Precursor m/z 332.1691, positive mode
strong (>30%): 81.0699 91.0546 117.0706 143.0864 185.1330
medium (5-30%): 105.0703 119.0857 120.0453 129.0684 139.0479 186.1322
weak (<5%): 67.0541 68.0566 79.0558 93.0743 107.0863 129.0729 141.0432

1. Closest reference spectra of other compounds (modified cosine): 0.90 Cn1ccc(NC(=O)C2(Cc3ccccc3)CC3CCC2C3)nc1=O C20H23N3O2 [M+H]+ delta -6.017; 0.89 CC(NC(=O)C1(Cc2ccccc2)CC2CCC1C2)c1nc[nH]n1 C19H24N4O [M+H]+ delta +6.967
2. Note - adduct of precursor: [M+H]+
3. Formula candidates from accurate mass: C11H27ClFN5OS (+2.8 ppm), C19H25NO2S (+3.7 ppm), C15H25NO7 (-3.9 ppm), C10H22N9O2P (-4.8 ppm), C12H25F3N3O2P (-5.5 ppm); 36 CHNOPSFCl formulas within 10 ppm
4. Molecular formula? C19H25NO2S
5. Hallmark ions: 91.0546 = benzyl/tropylium
6. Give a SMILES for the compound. O=C(N1CCS(=O)CC1)C1(Cc2ccccc2)CC2CCC1C2
7. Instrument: Bruker timsTOF Pro 2
8. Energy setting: 40 eV
9. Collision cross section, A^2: 173.2
